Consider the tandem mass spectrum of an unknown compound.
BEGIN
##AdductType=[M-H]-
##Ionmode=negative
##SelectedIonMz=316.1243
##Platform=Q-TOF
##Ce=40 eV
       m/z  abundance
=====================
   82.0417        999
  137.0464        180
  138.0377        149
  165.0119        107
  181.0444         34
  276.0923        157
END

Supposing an [M-H]- ion, M works out to 316.1243 + 1.0073 = 317.1316 Da.
Only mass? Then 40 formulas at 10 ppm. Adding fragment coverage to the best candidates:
C15H25ClNO2P +1.4 ppm, 100%
C15H19N5OS +1.7 ppm, 100%
C12H17F2N5O3 +5.1 ppm, 100%
C10H19F4N5S +5.8 ppm, 100%
C15H16FN5O2 +8.7 ppm, 100%
Product-ion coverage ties C15H19N5OS with C12H17F2N5O3; formula assigned as C15H19N5OS (+1.7 ppm, RDBE 9).
The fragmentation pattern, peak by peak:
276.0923 C12H14N5OS-, loss of C3H4
181.0444 C8H9N2OS-, loss of C7H9N3
165.0119 C7H5N2OS-, loss of C8H13N3
138.0377 C7H8NS-, loss of C8H10N4O
137.0464 C5H5N4O-, loss of C10H13NS
82.0417 C3H4N3-, loss of C12H14N2OS
The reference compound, CCSc1ccc(C(=O)NCCc2nncn2C2CC2)cn1, has the formula C15H19N5OS.
Isomeric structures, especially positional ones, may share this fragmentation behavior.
